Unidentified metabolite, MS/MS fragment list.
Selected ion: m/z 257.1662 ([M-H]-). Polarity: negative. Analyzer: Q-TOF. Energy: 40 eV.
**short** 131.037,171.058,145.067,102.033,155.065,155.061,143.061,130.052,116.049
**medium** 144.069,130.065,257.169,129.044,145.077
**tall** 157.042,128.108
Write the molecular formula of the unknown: C16H22N2O
Annotation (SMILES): Cc1[nH]c2ccccc2c1NC(=O)C(C)C(C)(C)C
